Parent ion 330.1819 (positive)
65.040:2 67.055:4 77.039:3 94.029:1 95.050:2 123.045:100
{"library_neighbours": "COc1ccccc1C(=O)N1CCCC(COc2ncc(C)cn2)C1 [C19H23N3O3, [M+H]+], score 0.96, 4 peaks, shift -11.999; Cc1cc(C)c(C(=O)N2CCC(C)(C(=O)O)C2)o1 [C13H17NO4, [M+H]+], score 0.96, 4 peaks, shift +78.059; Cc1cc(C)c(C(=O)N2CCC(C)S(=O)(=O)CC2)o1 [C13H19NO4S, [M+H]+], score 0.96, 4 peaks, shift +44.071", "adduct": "[M+H]+", "candidate_formulas": "C11H23N9OS (0.0 ppm), C10H25ClFN7O2 (+1.2 ppm), C18H23N3O3 (+2.1 ppm), C18H23F4N (-6.2 ppm); 35 CHNOPSFCl formulas within 10 ppm", "formula": "C18H23N3O3", "smiles": "CCOc1cccc(N2CCN(C(=O)c3oc(C)cc3C)CC2)n1", "instrument": "Bruker timsTOF Pro 2", "collision_energy": "60 eV", "ccs": "179.1"}
